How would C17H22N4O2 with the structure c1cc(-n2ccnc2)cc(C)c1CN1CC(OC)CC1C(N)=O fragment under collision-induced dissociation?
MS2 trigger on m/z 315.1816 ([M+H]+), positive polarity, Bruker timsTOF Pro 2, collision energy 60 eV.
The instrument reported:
Peak m/z: 104.062, 115.054, 117.070, 130.065, 144.081, 156.069, 171.092, 172.099
rel_int: 42, 68, 73, 41, 94, 99, 100, 91
ion: C8H8+, C9H7+, C9H9+, C9H8N+, -, C10H8N2+, C11H11N2+, C11H12N2+
